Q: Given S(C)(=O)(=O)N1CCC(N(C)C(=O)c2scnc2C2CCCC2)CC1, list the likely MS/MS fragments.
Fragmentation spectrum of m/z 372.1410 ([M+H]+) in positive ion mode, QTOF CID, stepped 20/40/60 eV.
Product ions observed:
high (above 30% of base peak): 162.0376 / 180.0483 / 372.1416
mid (5-30%): 84.0810 / 91.0545 / 118.0655 / 135.0265 / 136.0228 / 152.0534 / 162.0581 / 182.0459
low (below 5%): 108.0116 / 124.0215 / 125.0420 / 154.0684 / 211.0905
CCS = 179.2
